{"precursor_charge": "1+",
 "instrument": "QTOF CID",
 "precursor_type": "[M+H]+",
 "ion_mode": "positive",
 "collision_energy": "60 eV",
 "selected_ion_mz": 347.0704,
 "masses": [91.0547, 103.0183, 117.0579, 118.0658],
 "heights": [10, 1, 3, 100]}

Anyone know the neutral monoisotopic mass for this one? 346.0623
State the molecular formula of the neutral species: C16H14N2O5S
Proposed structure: NC(=O)c1cccc(S(=O)(=O)N2c3ccccc3CC2C(=O)O)c1
Exam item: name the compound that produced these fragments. 1-(3-carbamoylbenzenesulfonyl)-2,3-dihydro-1H-indole-2-carboxylic acid
